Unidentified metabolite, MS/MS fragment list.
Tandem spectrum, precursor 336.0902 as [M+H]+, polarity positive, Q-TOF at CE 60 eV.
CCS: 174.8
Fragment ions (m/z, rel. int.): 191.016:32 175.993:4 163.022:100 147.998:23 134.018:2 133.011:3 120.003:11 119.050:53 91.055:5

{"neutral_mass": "335.0827", "fragments": "191.016 C10H7O2S+; 175.993 C9H4O2S+; 163.022 C9H7OS+; 147.998 C8H4OS+; 133.011 C8H5S+; 120.003 C7H4S+", "formula": "C16H17NO5S", "smiles": "COc1ccc2cc(C(=O)N3CCOCC3CC(=O)O)sc2c1"}
